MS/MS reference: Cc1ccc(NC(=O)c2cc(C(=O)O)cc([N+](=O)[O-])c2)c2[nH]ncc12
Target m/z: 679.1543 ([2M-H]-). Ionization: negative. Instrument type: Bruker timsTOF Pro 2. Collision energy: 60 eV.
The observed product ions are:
abundant: 172.0513 [C9H6N3O-]	295.0839 [C15H11N4O3-] | less abundant: 122.0249 [C6H4NO2-] | low abundance: 92.0257
